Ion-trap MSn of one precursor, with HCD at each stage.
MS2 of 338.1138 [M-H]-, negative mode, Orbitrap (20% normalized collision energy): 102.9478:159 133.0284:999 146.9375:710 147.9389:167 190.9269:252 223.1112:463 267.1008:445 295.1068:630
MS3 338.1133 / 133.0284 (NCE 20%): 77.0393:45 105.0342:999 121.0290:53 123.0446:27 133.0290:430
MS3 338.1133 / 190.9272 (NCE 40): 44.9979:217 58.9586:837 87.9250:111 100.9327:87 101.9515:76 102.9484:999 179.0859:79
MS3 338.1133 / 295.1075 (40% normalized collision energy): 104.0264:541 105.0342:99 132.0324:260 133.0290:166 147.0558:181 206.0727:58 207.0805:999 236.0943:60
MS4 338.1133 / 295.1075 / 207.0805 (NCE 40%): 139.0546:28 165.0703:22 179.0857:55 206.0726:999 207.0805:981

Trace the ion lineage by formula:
C18H16N3O4-, minus CHNO gives C17H15N2O3-
What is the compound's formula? C18H17N3O4. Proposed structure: COc1ccc(C(CC2OC(=O)c3ccccc32)=NNC(N)=O)cc1.
